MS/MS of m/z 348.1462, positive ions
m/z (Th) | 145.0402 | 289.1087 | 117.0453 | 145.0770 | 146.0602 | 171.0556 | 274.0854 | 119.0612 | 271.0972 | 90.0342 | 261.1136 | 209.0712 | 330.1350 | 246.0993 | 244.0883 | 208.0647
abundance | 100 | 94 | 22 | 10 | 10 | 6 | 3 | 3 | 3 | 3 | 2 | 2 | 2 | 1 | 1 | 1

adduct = [M+H]+
neutral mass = 347.1382
formula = C19H17N5O2
fragments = 289.1087 C17H13N4O+, 171.0556 C10H7N2O+, 145.0770 C9H9N2+, 145.0402 C8H5N2O+, 117.0453 C7H5N2+
smiles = CNC(=O)Cn1ccc2ccc(NC(=O)c3cccc4[nH]ncc34)cc21
name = N-{1-[(methylcarbamoyl)methyl]-1H-indol-6-yl}-1H-indazole-4-carboxamide
instrument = Bruker timsTOF Pro 2
collision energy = 40 eV
ccs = 184.6
